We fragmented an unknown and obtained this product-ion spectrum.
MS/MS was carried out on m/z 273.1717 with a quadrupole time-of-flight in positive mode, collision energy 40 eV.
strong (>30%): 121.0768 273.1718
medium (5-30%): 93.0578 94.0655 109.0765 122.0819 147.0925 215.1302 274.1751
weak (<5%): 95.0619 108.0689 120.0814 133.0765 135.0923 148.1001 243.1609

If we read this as [M+H]+, the neutral should be 273.1717 - 1.0073 = 272.1644 Da.
For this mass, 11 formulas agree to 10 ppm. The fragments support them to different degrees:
C12H21FN4O2 -1.6 ppm, 78%
C15H20N4O +2.6 ppm, 87%
C13H25N2O2P -3.5 ppm, 76%
C8H17FN10 +8.3 ppm, 86%
m/z 243.1609 cannot arise from C8H17FN10, but from C15H20N4O it is readily C14H19N4+.
C15H20N4O was retained as the molecular formula: +2.6 ppm, RDBE 8, best fragment agreement.
Candidate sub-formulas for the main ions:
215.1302 C12H15N4+, loss of C3H6O
148.1001 C9H12N2+, loss of C6H9N2O
147.0925 C9H11N2+, loss of C6H10N2O
121.0768 C7H9N2+, loss of C8H12N2O
109.0765 C6H9N2+, loss of C9H12N2O
108.0689 C6H8N2+, loss of C9H13N2O
95.0619 C5H7N2+, loss of C10H14N2O
94.0655 C6H8N+, loss of C9H13N3O
93.0578 C6H7N+, loss of C9H14N3O
Cleaved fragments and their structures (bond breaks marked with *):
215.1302 *C(CN(*)c1ccnc(C)c1)c1cnn(C)c1
109.0765 *CC(*)c1cnn(C)c1
108.0689 *CC(*)c1cnn(C)c1
95.0619 *C(*)c1cnn(C)c1
The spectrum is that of [(3S,4R)-4-(1-methyl-1H-pyrazol-4-yl)-1-(2-methylpyridin-4-yl)pyrrolidin-3-yl]methanol, C15H20N4O, SMILES Cc1cc(N2CC(CO)C(c3cnn(C)c3)C2)ccn1.
Stereo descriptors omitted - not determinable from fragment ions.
